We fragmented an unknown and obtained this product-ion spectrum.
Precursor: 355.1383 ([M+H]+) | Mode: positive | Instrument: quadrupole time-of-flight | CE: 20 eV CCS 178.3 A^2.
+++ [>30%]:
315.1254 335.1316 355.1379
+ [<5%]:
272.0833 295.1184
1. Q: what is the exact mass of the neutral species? 354.1304
2. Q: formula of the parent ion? C16H18F3N4O2+
3. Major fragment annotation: 335.1316 C16H17F2N4O2+, 315.1254 C16H16FN4O2+, 295.1184 C16H15N4O2+
4. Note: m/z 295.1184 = C16H15N4O2+
5. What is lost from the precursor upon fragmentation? FH (hydrogen fluoride) to 335.1316
6. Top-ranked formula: C16H17F3N4O2
7. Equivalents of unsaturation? 9
8. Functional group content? amide; pyridine; piperidine; imidazole; trifluoromethyl
9. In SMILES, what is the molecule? Cn1ccc(C(=O)N2CCCC(c3ncc(C(F)(F)F)[nH]3)C2)cc1=O
